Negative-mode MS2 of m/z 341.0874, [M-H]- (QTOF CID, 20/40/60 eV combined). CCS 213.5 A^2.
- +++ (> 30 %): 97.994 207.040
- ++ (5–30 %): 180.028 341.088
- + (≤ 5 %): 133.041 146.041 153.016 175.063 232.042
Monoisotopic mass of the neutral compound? 342.0951
What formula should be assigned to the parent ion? C17H14FN4OS-
Peak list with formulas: 207.040 C10H8FN2S-; 97.994 C3H2N2S-
m/z 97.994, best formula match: C3H2N2S-
Which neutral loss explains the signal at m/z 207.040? C7H6N2O
Write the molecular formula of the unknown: C17H15FN4OS
Sum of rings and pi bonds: 12
Anyone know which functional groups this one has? urea, benzene ring, pyridine, thiazole, aryl fluoride
2D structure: O=C(NCc1ccccn1)Nc1ncc(Cc2cccc(F)c2)s1
